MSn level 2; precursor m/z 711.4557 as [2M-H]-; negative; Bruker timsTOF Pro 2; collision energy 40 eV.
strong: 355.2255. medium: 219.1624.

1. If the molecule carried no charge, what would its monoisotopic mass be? 356.2325
2. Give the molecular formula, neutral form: C19H28N6O
3. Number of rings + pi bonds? 9
4. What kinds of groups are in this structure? amide; pyrrolidine; pyrazole
5. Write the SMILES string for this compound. Cc1cc(C)n(CC(=O)N2CC(c3nc(C(C)C)n[nH]3)C(C3CC3)C2)n1
